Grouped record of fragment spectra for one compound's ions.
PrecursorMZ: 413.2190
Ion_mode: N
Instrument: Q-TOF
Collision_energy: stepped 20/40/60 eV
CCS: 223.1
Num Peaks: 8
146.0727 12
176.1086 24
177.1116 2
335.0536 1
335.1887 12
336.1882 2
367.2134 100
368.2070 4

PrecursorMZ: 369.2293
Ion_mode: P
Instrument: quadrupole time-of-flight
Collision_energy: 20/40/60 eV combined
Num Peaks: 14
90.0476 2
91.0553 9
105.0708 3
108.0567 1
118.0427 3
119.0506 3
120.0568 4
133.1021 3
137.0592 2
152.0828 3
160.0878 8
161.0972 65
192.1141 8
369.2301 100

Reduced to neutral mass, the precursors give 368.2208 from 413.2190 as [M+HCOO]-, 368.2220 from 369.2293 as [M+H]+.
Formula: C21H28N4O2
Fragments: from the [M+H]+ precursor, 192.1141 C10H14N3O+, 161.0972 C11H13O+, 160.0878 C9H10N3+, 120.0568 C6H6N3+, 91.0553 C7H7+
Smiles: COC1CC(CNC(=O)c2ccc(CC(C)C)cc2)N(c2ccncn2)C1
